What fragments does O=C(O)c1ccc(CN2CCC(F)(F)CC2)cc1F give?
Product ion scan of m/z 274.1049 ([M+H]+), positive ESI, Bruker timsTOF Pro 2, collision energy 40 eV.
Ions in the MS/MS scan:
77.039 <6>
105.034 <8>
120.063 <2> = C5H8F2N+
125.040 <100>
153.035 <78> = C8H6FO2+
Collision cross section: 162.7
